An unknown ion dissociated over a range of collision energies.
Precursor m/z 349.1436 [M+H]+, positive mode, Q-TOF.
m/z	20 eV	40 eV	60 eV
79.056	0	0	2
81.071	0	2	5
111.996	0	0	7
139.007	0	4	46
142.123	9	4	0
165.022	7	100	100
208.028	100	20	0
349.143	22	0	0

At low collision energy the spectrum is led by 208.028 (C9H7ClN3O+); at high energy, 165.022 (C8H6ClN2+) takes over.
formula: C17H21ClN4O2
smiles: O=C(NCc1cn2cc(Cl)ccc2n1)N1CCOC2(CCCC2)C1
name: N-({6-chloroimidazo[1,2-a]pyridin-2-yl}methyl)-6-oxa-9-azaspiro[4.5]decane-9-carboxamide
